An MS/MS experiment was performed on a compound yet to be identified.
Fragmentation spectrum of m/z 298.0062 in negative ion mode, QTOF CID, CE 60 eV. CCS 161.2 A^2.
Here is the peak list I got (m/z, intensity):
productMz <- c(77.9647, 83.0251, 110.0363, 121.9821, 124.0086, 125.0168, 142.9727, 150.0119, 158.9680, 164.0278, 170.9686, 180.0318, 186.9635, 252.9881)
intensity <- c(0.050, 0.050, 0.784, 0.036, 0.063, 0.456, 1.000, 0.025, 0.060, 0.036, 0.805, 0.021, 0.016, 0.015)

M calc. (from [M-H]-): 298.0062 + 1.0073 = 299.0135 Da
formula_candidates=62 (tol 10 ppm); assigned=C11H10ClN3O3S; error=+1.1 ppm; rdbe=8
Sub-formulas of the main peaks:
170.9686 C7H4ClOS-, loss of C4H5N3O2
158.9680 C6H4ClOS-, loss of C5H5N3O2
142.9727 C6H4ClS-, loss of C5H5N3O3
125.0168 C7H6Cl-, loss of C4H3N3O3S
110.0363 C4H4N3O-, loss of C7H5ClO2S
Annotation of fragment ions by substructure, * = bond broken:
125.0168 *c1ccc(Cl)cc1C
110.0363 *Nc1ccc(O)nn1
Top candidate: 4-chloro-N-(6-hydroxypyridazin-3-yl)-2-methylbenzene-1-sulfonamide, C11H10ClN3O3S, SMILES Cc1cc(Cl)ccc1S(=O)(=O)Nc1ccc(O)nn1
